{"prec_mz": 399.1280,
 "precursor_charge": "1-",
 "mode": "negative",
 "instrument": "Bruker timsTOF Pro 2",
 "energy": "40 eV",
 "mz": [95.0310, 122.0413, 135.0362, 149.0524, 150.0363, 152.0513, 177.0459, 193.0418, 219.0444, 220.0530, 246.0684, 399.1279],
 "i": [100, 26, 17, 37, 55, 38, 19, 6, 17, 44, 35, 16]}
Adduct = [M-H]-
Formula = C20H18F2N4O3
Smiles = Cc1ccc(C(=O)NCCNC(=O)c2nn(-c3ccc(F)cc3)cc2O)cc1F
